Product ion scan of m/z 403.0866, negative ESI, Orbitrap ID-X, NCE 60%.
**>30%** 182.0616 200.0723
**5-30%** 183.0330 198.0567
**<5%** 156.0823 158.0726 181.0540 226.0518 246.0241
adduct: [M-H]-
neutral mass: 404.0943
precursor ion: C21H15N4O3S-
fragments: 182.0616 C12H8NO-
formula: C21H16N4O3S
rdbe: 16
groups: lactam; aniline nitrogen; sulfonamide; benzene ring; pyrazole
smiles: CN1C(=O)c2cccc3c(S(=O)(=O)Nc4cc(-c5ccccc5)[nH]n4)ccc1c23
